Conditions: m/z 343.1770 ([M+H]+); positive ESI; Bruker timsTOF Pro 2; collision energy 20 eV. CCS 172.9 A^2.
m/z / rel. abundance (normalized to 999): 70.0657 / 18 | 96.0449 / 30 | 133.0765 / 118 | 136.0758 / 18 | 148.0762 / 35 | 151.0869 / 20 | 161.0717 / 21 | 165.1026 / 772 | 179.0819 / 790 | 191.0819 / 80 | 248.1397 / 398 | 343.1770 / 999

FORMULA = C18H22N4O3
GROUPS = amide, pyridine, pyrrolidine, pyrazole
SMILES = O=C(c1c[nH]nc1C1CCOCC1)N1CCC(Oc2ccccn2)C1
